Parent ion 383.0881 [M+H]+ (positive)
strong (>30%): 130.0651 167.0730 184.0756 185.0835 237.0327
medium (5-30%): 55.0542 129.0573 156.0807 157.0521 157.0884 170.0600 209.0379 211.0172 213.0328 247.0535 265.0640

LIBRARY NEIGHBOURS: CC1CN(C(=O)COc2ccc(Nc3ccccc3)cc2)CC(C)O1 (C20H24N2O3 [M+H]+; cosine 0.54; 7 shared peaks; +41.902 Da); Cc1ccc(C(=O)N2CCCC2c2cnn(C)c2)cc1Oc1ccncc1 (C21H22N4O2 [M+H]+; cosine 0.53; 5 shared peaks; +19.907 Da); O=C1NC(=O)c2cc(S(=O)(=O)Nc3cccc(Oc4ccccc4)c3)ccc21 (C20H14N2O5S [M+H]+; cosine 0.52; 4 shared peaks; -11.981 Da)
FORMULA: C14H17F3N2O5S
SMILES: NS(=O)(=O)c1ccc(N2CCCC(OCC(F)(F)F)C2)c(C(=O)O)c1
NAME: 5-sulfamoyl-2-[3-(2,2,2-trifluoroethoxy)piperidin-1-yl]benzoic acid
INSTRUMENT: Orbitrap ID-X
COLLISION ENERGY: 60% (normalized)
